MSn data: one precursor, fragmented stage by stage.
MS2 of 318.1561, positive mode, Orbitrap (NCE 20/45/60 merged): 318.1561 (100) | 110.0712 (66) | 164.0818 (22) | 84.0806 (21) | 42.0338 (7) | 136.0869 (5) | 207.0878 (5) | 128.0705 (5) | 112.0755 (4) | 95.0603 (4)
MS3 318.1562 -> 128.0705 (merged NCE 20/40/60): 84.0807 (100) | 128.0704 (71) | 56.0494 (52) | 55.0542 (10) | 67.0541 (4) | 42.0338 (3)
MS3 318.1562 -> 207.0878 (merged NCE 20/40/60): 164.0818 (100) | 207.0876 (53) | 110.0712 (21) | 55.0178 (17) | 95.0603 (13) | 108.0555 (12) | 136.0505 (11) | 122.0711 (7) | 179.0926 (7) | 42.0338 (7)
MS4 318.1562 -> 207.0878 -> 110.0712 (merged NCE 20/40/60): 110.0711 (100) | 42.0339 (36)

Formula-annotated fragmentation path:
C15H20N5O3+ -(C9H10N4O)-> C6H10NO2+
C15H20N5O3+ -(C6H9NO)-> C9H11N4O2+ -(C4H3NO2)-> C5H8N3+
1. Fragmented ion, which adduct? [M+H]+
2. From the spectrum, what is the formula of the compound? C15H19N5O3
3. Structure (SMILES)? O=C1N2CCCCC2C(=O)N1C1CCN(c2cnn(C)c2)C1=O
